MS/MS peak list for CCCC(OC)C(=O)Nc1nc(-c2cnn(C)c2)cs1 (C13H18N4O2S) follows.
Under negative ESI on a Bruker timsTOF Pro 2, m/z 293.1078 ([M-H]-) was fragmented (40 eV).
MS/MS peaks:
81.0332 [27] = C5H5O- | 147.9958 [25] = C6H2N3S- | 155.0831 [999] | 163.0101 [28] = C6H3N4S- | 178.0318 [506] | 179.0400 [61] = C7H7N4S- | 191.0052 [70] = C7H3N4OS- | 293.1073 [22] = C13H17N4O2S-
CCS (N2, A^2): 177.2
